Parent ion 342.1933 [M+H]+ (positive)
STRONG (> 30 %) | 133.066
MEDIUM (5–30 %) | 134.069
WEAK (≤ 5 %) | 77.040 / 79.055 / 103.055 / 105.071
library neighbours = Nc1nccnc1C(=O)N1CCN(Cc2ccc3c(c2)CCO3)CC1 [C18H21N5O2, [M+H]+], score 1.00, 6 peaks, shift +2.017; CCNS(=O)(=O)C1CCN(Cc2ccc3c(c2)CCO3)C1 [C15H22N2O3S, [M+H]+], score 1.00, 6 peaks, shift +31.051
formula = C18H23N5O2
precursor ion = C18H24N5O2+
smiles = O=C(CCn1cncn1)N1CCN(Cc2ccc3c(c2)CCO3)CC1
instrument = Bruker timsTOF Pro 2
collision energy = 40 eV
ccs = 179.3
